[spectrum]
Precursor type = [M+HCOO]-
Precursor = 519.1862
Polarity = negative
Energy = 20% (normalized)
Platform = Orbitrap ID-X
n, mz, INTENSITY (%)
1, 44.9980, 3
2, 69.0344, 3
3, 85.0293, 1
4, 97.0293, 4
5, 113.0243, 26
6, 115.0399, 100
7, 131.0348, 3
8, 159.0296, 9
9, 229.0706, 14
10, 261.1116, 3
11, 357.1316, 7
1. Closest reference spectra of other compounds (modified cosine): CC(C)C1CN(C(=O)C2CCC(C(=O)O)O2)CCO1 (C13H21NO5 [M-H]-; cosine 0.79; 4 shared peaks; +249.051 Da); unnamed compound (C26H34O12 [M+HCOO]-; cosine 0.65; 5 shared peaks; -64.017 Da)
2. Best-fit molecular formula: C25H30O9
3. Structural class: Prenol lipids / Terpene lactones
4. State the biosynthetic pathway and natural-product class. Terpenoids / Sesquiterpenoids
5. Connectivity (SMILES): C12OC(=O)C(=C)C1C(OC(=O)C(=CCO)COC(=O)C(C)=CCO)CC(=C)C1CC(=O)C(C)C12
